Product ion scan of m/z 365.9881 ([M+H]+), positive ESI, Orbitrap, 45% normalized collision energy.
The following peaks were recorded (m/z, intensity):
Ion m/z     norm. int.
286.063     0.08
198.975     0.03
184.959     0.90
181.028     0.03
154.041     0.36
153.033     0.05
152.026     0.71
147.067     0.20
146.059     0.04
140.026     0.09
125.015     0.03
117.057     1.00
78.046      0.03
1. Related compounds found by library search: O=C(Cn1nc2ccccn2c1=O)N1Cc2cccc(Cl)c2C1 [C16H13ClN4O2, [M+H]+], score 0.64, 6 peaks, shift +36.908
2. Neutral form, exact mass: 364.9818
3. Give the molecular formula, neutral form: C16H13BrClNO2
4. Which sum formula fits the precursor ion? C16H14BrClNO2+
5. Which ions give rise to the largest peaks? 286.063 C16H13ClNO2+, 184.959 C7H6BrO+, 154.041 C8H9ClN+, 152.026 C8H7ClN+, 147.067 C9H9NO+, 146.059 C9H8NO+, 140.026 C7H7ClN+, 117.057 C8H7N+
6. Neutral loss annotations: BrH (hydrogen bromide) to 286.063
7. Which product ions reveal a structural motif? 125.015 = chlorobenzyl
8. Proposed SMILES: C1c2cc(Br)ccc2OCC(=O)N1c1c(C)cccc1Cl
9. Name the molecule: 7-bromo-4-(2-chloro-6-methylphenyl)-2,3,4,5-tetrahydro-1,4-benzoxazepin-3-one
